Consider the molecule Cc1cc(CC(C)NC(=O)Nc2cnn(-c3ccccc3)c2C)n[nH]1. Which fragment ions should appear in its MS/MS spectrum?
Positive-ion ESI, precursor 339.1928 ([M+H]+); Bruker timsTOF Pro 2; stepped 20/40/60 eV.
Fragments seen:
MINOR (0-5%): m/z 77.038 / 81.044 / 83.060 / 339.193
INTERMEDIATE (5-30%): m/z 118.065 / 130.065 / 157.076 / 166.098 / 200.082
DOMINANT (30-100%): m/z 95.060 / 123.092 / 140.119 / 174.103
